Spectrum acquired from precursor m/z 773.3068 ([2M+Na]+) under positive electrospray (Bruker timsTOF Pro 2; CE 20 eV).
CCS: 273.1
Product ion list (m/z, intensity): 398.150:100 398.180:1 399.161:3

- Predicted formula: C19H22FN3O4
- What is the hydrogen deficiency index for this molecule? 10
